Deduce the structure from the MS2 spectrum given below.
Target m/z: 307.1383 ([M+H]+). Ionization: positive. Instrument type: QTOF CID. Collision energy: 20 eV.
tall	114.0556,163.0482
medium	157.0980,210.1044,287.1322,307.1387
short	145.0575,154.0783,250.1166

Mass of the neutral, [M+H]+ basis: 307.1383 - 1.0073 = 306.1310 Da
Of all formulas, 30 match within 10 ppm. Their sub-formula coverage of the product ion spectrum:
C13H21F2N2O2P +0.5 ppm, 100%
C12H17F3N4O2 +2.2 ppm, 100%
C10H14N10O2 +3.0 ppm, 83%
C14H18N4O4 -5.8 ppm, 83%
C11H19FN4O5 -9.6 ppm, 93%
Result: C12H17F3N4O2 (+2.2 ppm, RDBE 5). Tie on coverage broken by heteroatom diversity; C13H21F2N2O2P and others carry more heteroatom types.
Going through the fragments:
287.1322 C12H17F2N4O2+, loss of hydrogen fluoride (FH)
163.0482 C6H6F3N2+, loss of C6H12N2O2
157.0980 C7H13N2O2+, loss of C5H5F3N2
114.0556 C5H8NO2+, loss of C7H10F3N3
The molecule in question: N-methyl-N-{[1-methyl-3-(trifluoromethyl)-1H-pyrazol-4-yl]methyl}morpholine-4-carboxamide (C12H17F3N4O2), SMILES CN(Cc1cn(C)nc1C(F)(F)F)C(=O)N1CCOCC1.
